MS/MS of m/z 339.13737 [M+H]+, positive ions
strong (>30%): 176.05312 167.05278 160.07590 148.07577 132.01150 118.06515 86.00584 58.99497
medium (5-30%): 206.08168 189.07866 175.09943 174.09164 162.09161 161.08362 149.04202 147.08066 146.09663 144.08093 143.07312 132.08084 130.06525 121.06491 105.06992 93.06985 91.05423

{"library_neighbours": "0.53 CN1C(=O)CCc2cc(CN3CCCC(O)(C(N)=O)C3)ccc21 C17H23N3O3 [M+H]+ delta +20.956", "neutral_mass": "338.1300", "formula": "C16H22N2O4S", "precursor_ion": "C16H23N2O4S+", "fragments": "176.05312 C10H10NS+, 167.05278 C9H11OS+, 160.07590 C10H10NO+, 148.07577 C9H10NO+, 132.01150 C4H6NO2S+, 118.06515 C8H8N+, 86.00584 C3H4NS+, 58.99497 C2H3S+", "class": "Amino acids, peptides, and analogues", "smiles": "COc1ccc(C2NC(C(=O)O)CS2)cc1CN1CCOCC1", "instrument": "Orbitrap ID-X", "collision_energy": "NCE 60"}
